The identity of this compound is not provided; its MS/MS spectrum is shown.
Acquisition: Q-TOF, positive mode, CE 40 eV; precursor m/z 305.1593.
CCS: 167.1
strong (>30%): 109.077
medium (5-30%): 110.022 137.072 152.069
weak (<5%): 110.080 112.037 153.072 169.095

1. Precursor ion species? [M+H]+
2. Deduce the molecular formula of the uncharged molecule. C13H19F3N4O
3. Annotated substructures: amide, tertiary amine, pyrrolidine, pyrazole, trifluoromethyl
4. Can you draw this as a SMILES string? Cc1n[nH]c(C)c1CC(=O)NC1CCN(CC(F)(F)F)C1
